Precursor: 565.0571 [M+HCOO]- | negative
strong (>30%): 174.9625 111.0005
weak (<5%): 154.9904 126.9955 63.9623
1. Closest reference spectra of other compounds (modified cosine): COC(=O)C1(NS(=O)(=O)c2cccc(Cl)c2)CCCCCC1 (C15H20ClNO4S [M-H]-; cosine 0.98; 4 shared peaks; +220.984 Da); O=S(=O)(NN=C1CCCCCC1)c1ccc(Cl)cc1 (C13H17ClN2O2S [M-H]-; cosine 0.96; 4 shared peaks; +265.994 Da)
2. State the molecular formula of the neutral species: C20H17ClF4N4O4S
3. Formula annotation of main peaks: 174.9625 C6H4ClO2S-, 111.0005 C6H4Cl-, 63.9623 O2S-
4. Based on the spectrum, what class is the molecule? Azoles / Oxadiazoles
5. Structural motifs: amide; sulfonamide; benzene ring; trifluoromethyl; aryl fluoride; aryl chloride
6. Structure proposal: NC(=O)C(CCC(F)(F)F)N(Cc1ccc(-c2ncon2)cc1F)S(=O)(=O)c1ccc(Cl)cc1
7. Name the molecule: Avagacestat
8. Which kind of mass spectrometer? Orbitrap ID-X, MSn scans merged into one pseudo-MS2
9. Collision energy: NCE 15/20/40/60 merged
